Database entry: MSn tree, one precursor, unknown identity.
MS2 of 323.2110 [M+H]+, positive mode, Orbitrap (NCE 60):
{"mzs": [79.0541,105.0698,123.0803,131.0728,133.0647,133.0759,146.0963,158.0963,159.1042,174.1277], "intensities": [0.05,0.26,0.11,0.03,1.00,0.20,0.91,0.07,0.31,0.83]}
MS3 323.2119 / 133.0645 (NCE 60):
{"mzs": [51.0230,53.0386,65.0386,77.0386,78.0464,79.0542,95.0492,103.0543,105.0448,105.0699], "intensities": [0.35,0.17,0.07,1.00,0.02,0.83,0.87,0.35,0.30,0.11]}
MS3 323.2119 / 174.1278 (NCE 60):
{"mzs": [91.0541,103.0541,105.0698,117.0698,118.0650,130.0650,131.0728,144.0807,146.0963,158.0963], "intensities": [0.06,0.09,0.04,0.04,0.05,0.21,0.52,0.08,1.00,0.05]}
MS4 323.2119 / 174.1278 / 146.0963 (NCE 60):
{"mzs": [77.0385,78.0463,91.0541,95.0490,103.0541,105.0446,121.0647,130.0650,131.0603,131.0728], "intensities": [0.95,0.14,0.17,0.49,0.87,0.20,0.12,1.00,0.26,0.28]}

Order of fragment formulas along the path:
C21H27N2O+, minus C12H18N2 gives C9H9O+
C21H27N2O+, minus C9H11NO gives C12H16N+, minus C2H4 gives C10H12N+
- Formula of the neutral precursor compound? C21H26N2O
- Proposed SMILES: Cc1ccc(C(=O)NCCc2ccc3c(c2)CCCN3C)cc1C
